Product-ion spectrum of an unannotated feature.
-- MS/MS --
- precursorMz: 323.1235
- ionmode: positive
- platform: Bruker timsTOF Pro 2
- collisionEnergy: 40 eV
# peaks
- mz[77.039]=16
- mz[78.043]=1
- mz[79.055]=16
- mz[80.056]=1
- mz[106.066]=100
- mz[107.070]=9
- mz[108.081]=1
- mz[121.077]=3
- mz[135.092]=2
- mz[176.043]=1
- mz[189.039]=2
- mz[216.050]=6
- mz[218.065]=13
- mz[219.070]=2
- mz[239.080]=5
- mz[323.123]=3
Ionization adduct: [M+H]+. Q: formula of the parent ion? C14H14F3N6+. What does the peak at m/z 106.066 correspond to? C7H8N+. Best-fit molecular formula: C14H13F3N6. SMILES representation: Cc1ccc(CN(C)c2cc(C(F)(F)F)nc3ncnn23)nc1.
